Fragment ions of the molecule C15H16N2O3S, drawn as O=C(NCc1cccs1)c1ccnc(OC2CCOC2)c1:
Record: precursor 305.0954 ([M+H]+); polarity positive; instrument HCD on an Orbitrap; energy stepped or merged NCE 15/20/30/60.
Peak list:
41.0385 ... 41 C3H5+
43.0541 ... 43 C3H7+
71.0490 ... 265 C4H7O+
94.0285 ... 43 C5H4NO+
95.0363 ... 26 C5H5NO+
96.0442 ... 30 C5H6NO+
97.0105 ... 999 C5H5S+
122.0235 ... 135 C6H4NO2+
139.0501 ... 135 C6H7N2O2+
151.0501 ... 143 C7H7N2O2+
192.0655 ... 35 C10H10NO3+
221.0922 ... 40 C11H13N2O3+
235.0536 ... 998 C11H11N2O2S+
275.0850 ... 49 C14H15N2O2S+
305.0955 ... 374 C15H17N2O3S+
